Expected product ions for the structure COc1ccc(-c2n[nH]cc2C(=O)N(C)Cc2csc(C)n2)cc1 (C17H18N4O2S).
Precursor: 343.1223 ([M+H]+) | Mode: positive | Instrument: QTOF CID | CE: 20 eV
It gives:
112.022   0.05 (C5H6NS+); 143.064   0.31 (C6H11N2S+); 201.066   1.00 (C11H9N2O2+); 286.101   0.04; 312.081   0.06 (C16H14N3O2S+); 343.123   0.14 (C17H19N4O2S+)
